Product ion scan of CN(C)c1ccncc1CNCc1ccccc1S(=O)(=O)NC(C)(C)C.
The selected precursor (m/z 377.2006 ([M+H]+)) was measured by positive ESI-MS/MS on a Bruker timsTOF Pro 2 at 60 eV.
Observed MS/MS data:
#peak_mz, Int.
123.0920, 100
135.0919, 77
107.0608, 25
92.0501, 17
119.0607, 14
108.0683, 11
91.0547, 10
137.1075, 9
